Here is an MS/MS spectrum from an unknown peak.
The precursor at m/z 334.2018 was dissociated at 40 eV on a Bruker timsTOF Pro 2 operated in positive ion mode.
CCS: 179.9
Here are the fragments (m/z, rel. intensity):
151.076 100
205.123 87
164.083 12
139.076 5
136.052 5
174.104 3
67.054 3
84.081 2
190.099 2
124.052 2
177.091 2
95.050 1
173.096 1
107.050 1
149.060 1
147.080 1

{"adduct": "[M+H]+", "neutral_mass": "333.1940", "precursor_ion": "C19H28NO4+", "diagnostic_ions": "84.081 = tetrahydropyridinium (piperidine type)", "formula": "C19H27NO4", "smiles": "COc1ccc(C2(C(=O)N3CCC(O)CC3)CCCC2)cc1OC", "name": "1-[1-(3,4-dimethoxyphenyl)cyclopentanecarbonyl]piperidin-4-ol"}
